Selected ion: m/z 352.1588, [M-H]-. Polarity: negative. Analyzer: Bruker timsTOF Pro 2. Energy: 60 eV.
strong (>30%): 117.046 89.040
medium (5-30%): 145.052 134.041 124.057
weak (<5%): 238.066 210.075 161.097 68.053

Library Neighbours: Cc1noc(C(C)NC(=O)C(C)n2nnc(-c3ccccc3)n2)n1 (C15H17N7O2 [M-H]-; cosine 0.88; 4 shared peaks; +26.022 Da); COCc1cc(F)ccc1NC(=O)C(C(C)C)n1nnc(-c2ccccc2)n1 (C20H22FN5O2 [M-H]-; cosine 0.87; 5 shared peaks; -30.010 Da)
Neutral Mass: 353.1652
Formula: C19H20FN5O
Smiles: Cc1ccc(F)cc1NC(=O)C(C(C)C)n1nnc(-c2ccccc2)n1
